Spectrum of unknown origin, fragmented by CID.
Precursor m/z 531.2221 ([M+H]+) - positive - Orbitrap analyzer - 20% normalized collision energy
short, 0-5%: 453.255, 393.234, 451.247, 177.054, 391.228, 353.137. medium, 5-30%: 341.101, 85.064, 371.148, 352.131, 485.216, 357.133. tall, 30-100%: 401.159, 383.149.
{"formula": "C28H34O10", "groups": "lactone, alcohol, methoxy, benzene ring", "smiles": "C1(C)(O)C(C)Cc2cc3c(c4c2-c2c(cc(OC)c(OC)c2OC)C1OC(=O)C(C)(O)C(C)CO4)OCO3", "name": "Gomisin D"}
